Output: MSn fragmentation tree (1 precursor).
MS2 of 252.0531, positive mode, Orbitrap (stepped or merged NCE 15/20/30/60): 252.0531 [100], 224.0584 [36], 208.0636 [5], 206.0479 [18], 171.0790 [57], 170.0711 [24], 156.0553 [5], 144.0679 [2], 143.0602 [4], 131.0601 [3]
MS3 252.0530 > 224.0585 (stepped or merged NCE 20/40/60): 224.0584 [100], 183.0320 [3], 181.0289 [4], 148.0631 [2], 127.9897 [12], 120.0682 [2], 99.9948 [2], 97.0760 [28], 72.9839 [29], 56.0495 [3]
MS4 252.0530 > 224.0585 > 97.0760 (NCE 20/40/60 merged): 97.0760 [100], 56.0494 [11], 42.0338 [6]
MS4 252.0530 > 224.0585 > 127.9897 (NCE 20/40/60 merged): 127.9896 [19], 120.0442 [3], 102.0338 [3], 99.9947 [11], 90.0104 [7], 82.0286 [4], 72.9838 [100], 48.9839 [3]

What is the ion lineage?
C11H11ClN3O2+ -(CO)-> C10H11ClN3O+ -(C5H2ClNO)-> C5H9N2+
C11H11ClN3O2+ -(CO)-> C10H11ClN3O+ -(C5H8N2)-> C5H3ClNO+
adduct	[M+H]+
formula	C11H10ClN3O2
smiles	Cc1cc(C)n(-c2ccc(Cl)c(C(=O)O)n2)n1
